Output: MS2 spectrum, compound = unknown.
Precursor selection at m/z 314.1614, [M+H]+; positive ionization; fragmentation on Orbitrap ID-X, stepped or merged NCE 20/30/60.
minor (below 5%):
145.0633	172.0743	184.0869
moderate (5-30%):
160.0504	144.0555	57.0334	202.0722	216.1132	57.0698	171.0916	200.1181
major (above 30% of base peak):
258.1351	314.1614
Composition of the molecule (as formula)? C16H19N5O2. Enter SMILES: CCC(=O)Nc1nonc1-c1nc2ccccc2n1CC(C)C. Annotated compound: N-[4-(1-isobutyl-1H-benzimidazol-2-yl)-1,2,5-oxadiazol-3-yl]propanamide.
